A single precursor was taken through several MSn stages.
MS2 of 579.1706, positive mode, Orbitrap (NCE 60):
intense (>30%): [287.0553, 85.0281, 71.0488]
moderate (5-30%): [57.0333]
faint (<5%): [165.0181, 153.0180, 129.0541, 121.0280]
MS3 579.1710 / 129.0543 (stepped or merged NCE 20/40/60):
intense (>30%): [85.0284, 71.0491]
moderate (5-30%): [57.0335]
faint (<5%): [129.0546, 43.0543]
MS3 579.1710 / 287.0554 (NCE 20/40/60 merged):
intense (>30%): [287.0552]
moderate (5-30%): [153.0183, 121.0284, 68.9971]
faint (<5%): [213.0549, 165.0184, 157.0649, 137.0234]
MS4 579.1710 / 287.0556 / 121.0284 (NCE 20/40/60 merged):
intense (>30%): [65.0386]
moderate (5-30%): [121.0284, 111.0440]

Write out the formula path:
C27H31O14+, minus C21H22O11 gives C6H9O3+
C27H31O14+, minus C12H20O8 gives C15H11O6+
Adduct: [M+H]+
Formula: C27H30O14
Np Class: Shikimates and Phenylpropanoids; Flavonoids
Name: Kaempferitrin
Smiles: CC1OC(Oc2cc(O)c3c(=O)c(OC4OC(C)C(O)C(O)C4O)c(-c4ccc(O)cc4)oc3c2)C(O)C(O)C1O
